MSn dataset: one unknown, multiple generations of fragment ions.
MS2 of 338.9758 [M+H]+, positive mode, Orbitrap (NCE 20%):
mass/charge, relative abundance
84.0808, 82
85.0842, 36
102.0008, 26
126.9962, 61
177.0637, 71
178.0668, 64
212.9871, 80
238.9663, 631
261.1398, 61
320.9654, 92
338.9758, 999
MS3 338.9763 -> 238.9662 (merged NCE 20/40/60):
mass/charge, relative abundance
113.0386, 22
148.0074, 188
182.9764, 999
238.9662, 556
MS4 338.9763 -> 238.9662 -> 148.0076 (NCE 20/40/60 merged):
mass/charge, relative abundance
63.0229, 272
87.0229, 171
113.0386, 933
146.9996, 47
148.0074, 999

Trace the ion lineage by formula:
C14H9Cl2N2O2S+ -(C3H4N2S)-> C11H5Cl2O2+ -(C2ClO2)-> C9H5Cl+
1. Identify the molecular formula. C14H8Cl2N2O2S
2. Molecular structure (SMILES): O=C(Nc1nccs1)c1ccc(-c2ccc(Cl)cc2Cl)o1
3. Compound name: 5-(2,4-dichlorophenyl)-N-(1,3-thiazol-2-yl)furan-2-carboxamide
